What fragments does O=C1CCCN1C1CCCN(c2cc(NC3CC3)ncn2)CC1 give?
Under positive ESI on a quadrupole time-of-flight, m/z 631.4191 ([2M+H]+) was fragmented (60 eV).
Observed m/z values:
Big peaks (> 30 %):
316.2152 [C17H26N5O+]
Mid-size peaks (5–30 %):
177.1138 [C9H13N4+]; 231.1588 [C13H19N4+]
Small peaks (≤ 5 %):
163.0971 [C8H11N4+]; 164.1090; 203.1276 [C11H15N4+]
